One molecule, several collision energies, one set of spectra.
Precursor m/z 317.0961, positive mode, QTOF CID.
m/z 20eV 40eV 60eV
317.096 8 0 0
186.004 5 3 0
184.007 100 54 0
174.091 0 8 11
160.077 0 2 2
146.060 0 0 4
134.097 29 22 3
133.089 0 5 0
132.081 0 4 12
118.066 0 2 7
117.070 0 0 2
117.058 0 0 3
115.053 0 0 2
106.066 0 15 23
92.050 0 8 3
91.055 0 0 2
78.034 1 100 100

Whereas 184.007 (C7H6NO3S+) is the most intense fragment under gentle conditions, 78.034 (C5H4N+) prevails under harsh ones.
adduct	[M+H]+
formula	C16H16N2O3S
smiles	O=C(CS(=O)(=O)c1ccccn1)N1CCCc2ccccc21
